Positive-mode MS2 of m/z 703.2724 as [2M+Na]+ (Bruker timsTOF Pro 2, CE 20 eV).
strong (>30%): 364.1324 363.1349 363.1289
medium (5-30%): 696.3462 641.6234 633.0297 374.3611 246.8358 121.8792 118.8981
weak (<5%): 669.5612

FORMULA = C19H20N2O4
